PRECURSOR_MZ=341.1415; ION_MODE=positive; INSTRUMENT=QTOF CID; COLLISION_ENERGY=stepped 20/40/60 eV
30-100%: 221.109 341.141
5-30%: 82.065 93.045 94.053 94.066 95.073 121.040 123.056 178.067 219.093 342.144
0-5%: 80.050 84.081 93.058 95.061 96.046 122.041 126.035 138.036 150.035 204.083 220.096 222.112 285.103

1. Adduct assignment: [M+H]+
2. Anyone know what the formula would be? C18H17FN4O2
3. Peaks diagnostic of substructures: 84.081 = tetrahydropyridinium (piperidine type)
4. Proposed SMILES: C1(c2noc3cc(F)ccc23)CCN(C(=O)Cc2cncnc2)CC1
